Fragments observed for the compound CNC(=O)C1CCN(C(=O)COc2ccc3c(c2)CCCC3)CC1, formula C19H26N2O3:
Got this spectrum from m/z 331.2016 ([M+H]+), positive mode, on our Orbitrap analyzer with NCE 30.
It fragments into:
big peaks, >30%: 155.1178 [C8H15N2O+],141.1021 [C7H13N2O+],112.0755 [C6H10NO+],194.0927,161.0961 [C11H13O+],272.1654 [C17H22NO2+],143.1178 [C7H15N2O+],331.2011 [C19H27N2O3+]
